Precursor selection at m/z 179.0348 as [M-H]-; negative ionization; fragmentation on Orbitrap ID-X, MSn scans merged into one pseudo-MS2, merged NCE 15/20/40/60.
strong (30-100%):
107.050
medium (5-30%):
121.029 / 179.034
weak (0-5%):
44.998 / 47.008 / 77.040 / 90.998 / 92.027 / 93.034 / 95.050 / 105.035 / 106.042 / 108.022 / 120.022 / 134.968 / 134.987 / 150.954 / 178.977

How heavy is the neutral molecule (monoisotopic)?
180.0423
Which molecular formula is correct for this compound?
C9H8O4
npclassifier:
Shikimates and Phenylpropanoids / Phenylpropanoids (C6-C3) / Cinnamic acids and derivatives
Identified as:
2-Hydroxy-3-(4-hydroxy-phenyl)-propenoic acid
Q: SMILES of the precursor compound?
c1(C=C(O)C(=O)O)ccc(O)cc1
What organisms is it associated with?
Haliclona cymaeformis, Ceratodictyon spongiosum
